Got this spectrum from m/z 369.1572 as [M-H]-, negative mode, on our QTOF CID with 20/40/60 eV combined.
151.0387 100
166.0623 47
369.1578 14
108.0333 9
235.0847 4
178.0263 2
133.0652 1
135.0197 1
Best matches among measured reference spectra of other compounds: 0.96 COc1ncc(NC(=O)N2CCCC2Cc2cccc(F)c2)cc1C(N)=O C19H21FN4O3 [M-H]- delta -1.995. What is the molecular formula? C19H22N4O4. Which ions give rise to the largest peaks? 235.0847 C10H11N4O3-, 166.0623 C7H8N3O2-, 108.0333 C5H4N2O-. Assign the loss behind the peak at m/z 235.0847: C9H10O. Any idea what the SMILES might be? COc1ncc(NC(=O)N2CCOCC2Cc2ccccc2)cc1C(N)=O.
